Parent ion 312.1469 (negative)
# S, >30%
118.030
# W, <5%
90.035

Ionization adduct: [M-H]-
Enter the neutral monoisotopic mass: 313.1539
Which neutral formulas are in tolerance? C16H19N5O2 (+1.0 ppm), C15H24ClN3O2 (-4.9 ppm), C13H25F2NO3S (+5.9 ppm), C8H24ClN9S (-7.1 ppm); 26 CHNOPSFCl formulas within 10 ppm
Neutral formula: C16H19N5O2
What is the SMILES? COC1CN(CCOc2ccccc2C#N)CC1c1c[nH]nn1
MS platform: Bruker timsTOF Pro 2
Collision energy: 20/40/60 eV combined
Collision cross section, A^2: 174.7
